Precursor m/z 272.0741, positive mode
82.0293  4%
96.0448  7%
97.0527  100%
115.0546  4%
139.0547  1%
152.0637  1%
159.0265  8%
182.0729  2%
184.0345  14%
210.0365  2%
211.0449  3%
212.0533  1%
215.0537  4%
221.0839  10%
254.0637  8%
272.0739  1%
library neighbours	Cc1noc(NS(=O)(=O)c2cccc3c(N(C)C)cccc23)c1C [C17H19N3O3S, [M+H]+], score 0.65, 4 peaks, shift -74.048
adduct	[M+H]+
formula	C15H13NO2S
precursor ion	C15H14NO2S+
fragments	254.0637 C15H12NOS+; 159.0265 C10H7S+; 97.0527 C5H7NO+; 96.0448 C5H6NO+; 82.0293 C4H4NO+
groups	benzene ring
smiles	o1c(C)cnc1CS(=O)c1ccc2ccccc2c1
instrument	Bruker timsTOF Pro 2
collision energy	20/40/60 eV combined
ccs	237.8
